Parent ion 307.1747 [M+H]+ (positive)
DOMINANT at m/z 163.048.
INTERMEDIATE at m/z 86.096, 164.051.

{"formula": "C13H21F3N4O", "precursor_ion": "C13H22F3N4O+", "fragments": "163.048 C6H6F3N2+; 86.096 C5H12N+", "diagnostic_ions": "86.096 = leucine/isoleucine immonium", "smiles": "CCC(C)C(N)C(=O)N(C)Cc1cn(C)nc1C(F)(F)F", "instrument": "Bruker timsTOF Pro 2", "collision_energy": "40 eV", "ccs": "167.3"}
